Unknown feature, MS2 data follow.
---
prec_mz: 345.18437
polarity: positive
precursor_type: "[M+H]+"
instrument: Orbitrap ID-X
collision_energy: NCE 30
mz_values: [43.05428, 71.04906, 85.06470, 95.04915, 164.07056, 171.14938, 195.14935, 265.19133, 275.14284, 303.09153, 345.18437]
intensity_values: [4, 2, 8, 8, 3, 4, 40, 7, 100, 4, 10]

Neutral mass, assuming [M+H]+: 345.18437 - 1.0073 = 344.1771 Da.
Exam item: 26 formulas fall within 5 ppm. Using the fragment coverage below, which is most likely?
C16H28N2O4S +0.3 ppm, 98%
C14H22F2N6O2 -0.4 ppm, 94%
C15H26FN4O2P -1.9 ppm, 98%
Parsimony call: C16H28N2O4S (+0.3 ppm, RDBE 4) beats C15H26FN4O2P, which covers the fragments equally but needs more heteroatom kinds.
Sub-formulas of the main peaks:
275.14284 C12H23N2O3S+, loss of C4H6O
265.19133 C15H25N2O2+, loss of CH4O2S
195.14935 C11H19N2O+, loss of C5H10O3S
95.04915 C6H7O+, loss of C10H22N2O3S
85.06470 C5H9O+, loss of C11H20N2O3S
Substructures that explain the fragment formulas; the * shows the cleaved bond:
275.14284 *N1CCCN(C(=O)C2(S(C)(=O)=O)CCCC2)CC1
265.19133 *C1(C(=O)N2CCCN(C(=O)C(C)C)CC2)CCCC1
195.14935 *N1CCCN(C(=O)C2(*)CCCC2)CC1
95.04915 *C(=O)C1(*)CCCC1
Confirmed: CC(C)C(=O)N1CCCN(C(=O)C2(S(C)(=O)=O)CCCC2)CC1 (C16H28N2O4S).
